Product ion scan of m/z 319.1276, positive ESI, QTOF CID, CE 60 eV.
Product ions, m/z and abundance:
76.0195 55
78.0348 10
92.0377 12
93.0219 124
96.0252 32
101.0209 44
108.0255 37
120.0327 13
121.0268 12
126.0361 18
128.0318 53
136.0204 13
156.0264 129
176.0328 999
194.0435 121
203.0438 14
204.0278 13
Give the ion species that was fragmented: [M+H]+
State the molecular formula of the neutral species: C14H17F3N2O3
Substructures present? amide; pyridine; trifluoromethyl
Inferred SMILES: CCC1(CNC(=O)c2ccc(OCC(F)(F)F)cn2)COC1
Known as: N-[(3-ethyloxetan-3-yl)methyl]-5-(2,2,2-trifluoroethoxy)pyridine-2-carboxamide
